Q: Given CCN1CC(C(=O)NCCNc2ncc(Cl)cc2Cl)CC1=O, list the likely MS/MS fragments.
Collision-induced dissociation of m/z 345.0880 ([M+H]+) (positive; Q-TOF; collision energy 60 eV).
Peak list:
tall [30-100%]: 84.0446 [C4H6NO+]	98.0605 [C5H8NO+]	112.0761 [C6H10NO+]	126.0552 [C6H8NO2+]	145.9561 [C5H2Cl2N+]	153.0218 [C7H6ClN2+]	188.9988 [C7H7Cl2N2+]. medium [5-30%]: 161.9875	162.9833 [C5H5Cl2N2+].
